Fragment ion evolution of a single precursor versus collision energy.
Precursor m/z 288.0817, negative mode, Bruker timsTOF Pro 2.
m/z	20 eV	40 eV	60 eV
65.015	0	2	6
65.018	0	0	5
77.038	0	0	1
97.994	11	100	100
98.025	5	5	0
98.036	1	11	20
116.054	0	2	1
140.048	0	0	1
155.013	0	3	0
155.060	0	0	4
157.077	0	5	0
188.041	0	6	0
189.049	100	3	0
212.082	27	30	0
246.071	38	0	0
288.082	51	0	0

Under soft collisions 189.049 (C10H9N2S-) leads; under hard collisions 97.994 (C3H2N2S-) leads.
adduct	[M-H]-
fragments	246.071 C12H12N3OS-, 189.049 C10H9N2S-, 97.994 C3H2N2S-
formula	C14H15N3O2S
name	N-(4-benzyl-1,3-thiazol-2-yl)-2-acetamidoacetamide
smiles	CC(=O)NCC(=O)Nc1nc(Cc2ccccc2)cs1
